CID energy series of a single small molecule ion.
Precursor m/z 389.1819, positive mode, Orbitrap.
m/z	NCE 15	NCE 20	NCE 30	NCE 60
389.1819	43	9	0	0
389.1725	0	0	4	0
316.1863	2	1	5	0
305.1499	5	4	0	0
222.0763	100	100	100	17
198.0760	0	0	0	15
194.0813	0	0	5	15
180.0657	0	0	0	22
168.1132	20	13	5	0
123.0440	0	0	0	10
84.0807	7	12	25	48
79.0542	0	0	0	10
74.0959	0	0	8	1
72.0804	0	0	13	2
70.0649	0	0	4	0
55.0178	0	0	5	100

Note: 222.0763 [C11H12NO4+] is the top peak at low CE, replaced by 55.0178 [C3H3O+] once the energy is high.
adduct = [M+H]+
fragments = 222.0763 C11H12NO4+, 194.0813 C10H12NO3+, 180.0657 C9H10NO3+, 168.1132 C8H14N3O+, 123.0440 C7H7O2+, 84.0807 C5H10N+, 72.0804 C4H10N+, 55.0178 C3H3O+
formula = C19H24N4O5
smiles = Cc1noc(C2CCCCN2C(=O)CCN2C(=O)C3C4CCC(O4)C3C2=O)n1
